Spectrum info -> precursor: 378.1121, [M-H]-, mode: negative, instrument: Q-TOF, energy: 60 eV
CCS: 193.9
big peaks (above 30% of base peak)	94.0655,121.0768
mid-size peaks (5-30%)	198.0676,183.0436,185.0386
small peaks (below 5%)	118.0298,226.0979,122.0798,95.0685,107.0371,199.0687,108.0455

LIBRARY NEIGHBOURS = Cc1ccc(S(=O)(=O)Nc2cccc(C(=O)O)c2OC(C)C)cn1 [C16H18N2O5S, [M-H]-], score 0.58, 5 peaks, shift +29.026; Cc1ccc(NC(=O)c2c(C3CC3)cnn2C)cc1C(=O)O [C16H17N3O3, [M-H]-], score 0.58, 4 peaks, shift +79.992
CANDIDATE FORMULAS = C20H26ClNS2 (-0.4 ppm), C17H21N3O5S (-2.2 ppm), C13H14F5N7O (+3.6 ppm), C15H26NO6PS (-6.5 ppm); 121 CHNOPSFCl formulas within 10 ppm
FORMULA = C17H21N3O5S
FRAGMENTS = 185.0386 C7H9N2O2S-, 121.0768 C7H9N2-, 94.0655 C6H8N-
GROUPS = carboxylic acid, aniline nitrogen, sulfonamide, benzene ring, pyrazole
SMILES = c1(OC(C)C)c(NS(=O)(=O)c2c(C3CC3)cnn2C)cccc1C(=O)O
